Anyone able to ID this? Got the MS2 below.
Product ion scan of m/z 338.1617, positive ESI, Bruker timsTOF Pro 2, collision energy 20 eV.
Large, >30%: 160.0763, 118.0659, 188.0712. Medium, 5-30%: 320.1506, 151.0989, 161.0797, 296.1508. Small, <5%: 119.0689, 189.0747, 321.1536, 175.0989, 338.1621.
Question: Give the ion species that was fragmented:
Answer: [M+H]+
Question: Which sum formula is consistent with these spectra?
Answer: C18H19N5O2
Question: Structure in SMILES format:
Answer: CC(=O)N1c2ccccc2CC1C(=O)Nc1cc(C)n(CCC#N)n1
